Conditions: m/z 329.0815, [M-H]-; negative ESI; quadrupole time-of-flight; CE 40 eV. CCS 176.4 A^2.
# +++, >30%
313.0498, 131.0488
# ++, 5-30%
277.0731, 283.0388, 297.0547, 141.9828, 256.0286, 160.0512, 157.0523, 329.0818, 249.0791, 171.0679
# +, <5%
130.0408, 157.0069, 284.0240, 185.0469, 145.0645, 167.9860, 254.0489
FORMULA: C16H15ClN4O2
SMILES: COc1ccc(Cl)cc1N(C)C(=O)c1cnc2[nH]c(C)nc2c1
NAME: N-(5-chloro-2-methoxyphenyl)-N,2-dimethyl-3H-imidazo[4,5-b]pyridine-6-carboxamide
